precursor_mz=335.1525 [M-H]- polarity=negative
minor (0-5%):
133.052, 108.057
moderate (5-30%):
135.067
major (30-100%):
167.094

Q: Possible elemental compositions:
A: C14H23F3N4S (+0.7 ppm), C19H20N4O2 (+3.4 ppm), C16H30ClO3P (-6.9 ppm); 41 CHNOPSFCl formulas within 10 ppm
Q: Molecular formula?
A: C19H20N4O2
Q: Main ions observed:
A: 167.094 C7H11N4O-, 135.067 C6H7N4-, 133.052 C6H5N4-
Q: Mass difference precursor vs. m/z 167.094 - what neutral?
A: C12H8O
Q: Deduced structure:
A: COC1CC(c2ncn[nH]2)N(C(=O)Cc2ccc3ccccc3c2)C1
Q: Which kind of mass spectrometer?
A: Bruker timsTOF Pro 2
Q: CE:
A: 40 eV
Q: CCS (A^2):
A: 257.4
